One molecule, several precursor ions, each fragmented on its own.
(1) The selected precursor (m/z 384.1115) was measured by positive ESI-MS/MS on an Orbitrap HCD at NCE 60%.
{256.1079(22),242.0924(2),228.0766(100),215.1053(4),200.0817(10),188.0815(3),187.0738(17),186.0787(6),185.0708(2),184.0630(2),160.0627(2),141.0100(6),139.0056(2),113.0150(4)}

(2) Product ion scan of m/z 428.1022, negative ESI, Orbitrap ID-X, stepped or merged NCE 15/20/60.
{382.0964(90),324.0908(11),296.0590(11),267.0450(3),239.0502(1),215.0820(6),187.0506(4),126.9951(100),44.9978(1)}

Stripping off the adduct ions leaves 383.1042 from 384.1115 as [M+H]+, 383.1040 from 428.1022 as [M+HCOO]-.
{"formula": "C20H18ClN3O3", "fragments": "from the [M+HCOO]- precursor, 382.0964 C20H17ClN3O3-, 324.0908 C18H15ClN3O-, 126.9951 C6H4ClO-", "smiles": "CCOc1ccc(-c2cccc(NC(=O)COc3ccc(Cl)cc3)c2)nn1"}
